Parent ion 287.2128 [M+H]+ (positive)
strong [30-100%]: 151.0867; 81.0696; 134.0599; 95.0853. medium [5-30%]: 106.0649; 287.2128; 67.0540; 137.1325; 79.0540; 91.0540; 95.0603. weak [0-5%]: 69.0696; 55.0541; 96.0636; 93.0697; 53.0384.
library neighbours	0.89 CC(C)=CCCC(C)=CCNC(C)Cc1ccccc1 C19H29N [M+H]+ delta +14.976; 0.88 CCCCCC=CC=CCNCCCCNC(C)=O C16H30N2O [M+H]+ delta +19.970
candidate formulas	C15H27FN2O2 (-0.5 ppm), C16H31O2P (-2.2 ppm), C18H26N2O (+3.5 ppm), C8H24F2N8O (+4.9 ppm); 5 CHNOPSFCl formulas within 5 ppm
formula	C18H26N2O
smiles	NC(=O)c1ccc(CNC2CCCCC23CCCC3)cc1
instrument	Orbitrap ID-X
collision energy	merged NCE 20/30/60
